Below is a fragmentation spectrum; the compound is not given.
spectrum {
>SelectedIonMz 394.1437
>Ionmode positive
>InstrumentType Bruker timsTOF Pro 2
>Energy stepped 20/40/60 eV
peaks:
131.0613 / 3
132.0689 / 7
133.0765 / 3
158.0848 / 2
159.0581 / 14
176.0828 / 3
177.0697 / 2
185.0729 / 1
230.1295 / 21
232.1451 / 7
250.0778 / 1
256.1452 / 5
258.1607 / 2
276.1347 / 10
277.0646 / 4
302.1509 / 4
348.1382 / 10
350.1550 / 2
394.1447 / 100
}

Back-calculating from [M+H]+, 394.1437 - 1.0073 yields a neutral mass of 393.1364 Da.
Formula: C18H23N3O5S, +1.5 ppm, RDBE 9 (one of 129 candidates at 10 ppm).
Fragment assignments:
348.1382 C17H22N3O3S+, loss of formic acid (or H2O + CO) (CH2O2)
276.1347 C14H18N3O3+, loss of C4H6O2S
232.1451 C13H18N3O+, loss of C5H6O4S
230.1295 C13H16N3O+, loss of C5H8O4S
132.0689 C8H8N2+, loss of C10H16NO5S
Hence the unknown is Cc1nc2cc(C(=O)NC(C(=O)O)C(C)C)ccc2n1C1CCS(=O)(=O)C1, corresponding to C18H23N3O5S.
